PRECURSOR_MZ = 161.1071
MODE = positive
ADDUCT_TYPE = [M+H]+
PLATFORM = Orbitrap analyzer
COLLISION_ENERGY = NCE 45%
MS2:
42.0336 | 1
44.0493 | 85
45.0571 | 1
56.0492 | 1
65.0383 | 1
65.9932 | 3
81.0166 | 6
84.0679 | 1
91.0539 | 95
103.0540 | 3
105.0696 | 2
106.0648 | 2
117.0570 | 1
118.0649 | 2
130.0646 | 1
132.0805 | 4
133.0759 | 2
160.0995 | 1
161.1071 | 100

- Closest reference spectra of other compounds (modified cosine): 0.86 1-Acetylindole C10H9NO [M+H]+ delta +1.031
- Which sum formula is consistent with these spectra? C10H12N2
- Which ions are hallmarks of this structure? 91.0539 = benzyl/tropylium
- Library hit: 2-(phenylmethyl)-4,5-dihydro-1H-imidazol-3-ium
- Inferred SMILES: c1(CC2=NCCN2)ccccc1
